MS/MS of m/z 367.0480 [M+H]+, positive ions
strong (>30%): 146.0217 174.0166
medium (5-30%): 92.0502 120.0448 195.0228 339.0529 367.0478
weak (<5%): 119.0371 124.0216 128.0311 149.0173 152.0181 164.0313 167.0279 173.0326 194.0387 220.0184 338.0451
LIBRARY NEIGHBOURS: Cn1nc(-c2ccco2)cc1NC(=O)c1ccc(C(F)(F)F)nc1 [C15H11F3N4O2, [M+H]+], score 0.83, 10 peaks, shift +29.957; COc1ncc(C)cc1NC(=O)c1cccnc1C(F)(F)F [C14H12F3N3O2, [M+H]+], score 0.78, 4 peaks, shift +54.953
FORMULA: C15H9F3N4O2S
FRAGMENTS: 339.0529 C14H10F3N4OS+; 174.0166 C7H3F3NO+; 146.0217 C6H3F3N+
NEUTRAL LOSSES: CO (carbon monoxide) to 339.0529
SMILES: O=C(Nc1nnc(C=Cc2ccco2)s1)c1ccc(C(F)(F)F)nc1
NAME: N-{5-[2-(furan-2-yl)ethenyl]-1,3,4-thiadiazol-2-yl}-6-(trifluoromethyl)pyridine-3-carboxamide
INSTRUMENT: Bruker timsTOF Pro 2
COLLISION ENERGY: 40 eV
CCS: 185.9
